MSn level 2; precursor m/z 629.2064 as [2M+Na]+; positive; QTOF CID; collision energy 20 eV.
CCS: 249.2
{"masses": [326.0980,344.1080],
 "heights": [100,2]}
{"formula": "C14H16F3NO3"}
